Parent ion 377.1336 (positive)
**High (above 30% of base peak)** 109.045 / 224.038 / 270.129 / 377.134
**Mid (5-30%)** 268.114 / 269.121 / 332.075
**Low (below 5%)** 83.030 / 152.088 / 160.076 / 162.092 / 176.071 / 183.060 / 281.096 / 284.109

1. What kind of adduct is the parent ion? [M+H]+
2. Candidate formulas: C19H21FN2O3S (+1.7 ppm), C30H16 (+3.0 ppm), C11H26ClN4O6P (-4.1 ppm); 130 CHNOPSFCl formulas within 10 ppm
3. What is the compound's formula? C19H21FN2O3S
4. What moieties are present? lactam, sulfonamide, benzene ring, aryl fluoride
5. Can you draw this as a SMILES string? CCN(Cc1cccc(F)c1)S(=O)(=O)c1ccc(N2CCCC2=O)cc1
6. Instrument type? Bruker timsTOF Pro 2
7. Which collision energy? 20 eV
8. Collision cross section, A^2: 181.5
